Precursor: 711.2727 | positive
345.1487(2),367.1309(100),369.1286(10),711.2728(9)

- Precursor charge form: [2M+Na]+
- Molecular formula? C15H24N2O5S
- Instrument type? Bruker timsTOF Pro 2
- Collision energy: 20 eV
- CCS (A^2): 250.7
